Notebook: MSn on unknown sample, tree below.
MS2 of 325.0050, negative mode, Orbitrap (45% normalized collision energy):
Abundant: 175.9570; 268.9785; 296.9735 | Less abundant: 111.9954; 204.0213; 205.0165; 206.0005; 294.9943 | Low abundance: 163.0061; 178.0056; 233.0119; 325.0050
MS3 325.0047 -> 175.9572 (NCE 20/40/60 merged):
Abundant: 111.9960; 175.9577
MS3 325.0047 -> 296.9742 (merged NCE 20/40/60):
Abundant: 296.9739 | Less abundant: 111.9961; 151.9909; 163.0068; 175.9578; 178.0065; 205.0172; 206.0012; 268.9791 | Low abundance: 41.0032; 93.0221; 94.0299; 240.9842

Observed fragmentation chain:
C13H10ClN2O4S- -(C8H7NO2)-> C5H3ClNO2S-
C13H10ClN2O4S- -(C2H4)-> C11H6ClN2O4S-
Question: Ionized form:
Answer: [M-H]-
Question: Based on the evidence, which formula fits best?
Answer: C13H11ClN2O4S
Question: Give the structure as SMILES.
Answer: O=S(=O)(Nc1ccc2c(c1)OCCO2)c1ccc(Cl)nc1
Question: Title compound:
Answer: 6-chloro-N-(2,3-dihydro-1,4-benzodioxin-6-yl)-3-pyridinesulfonamide
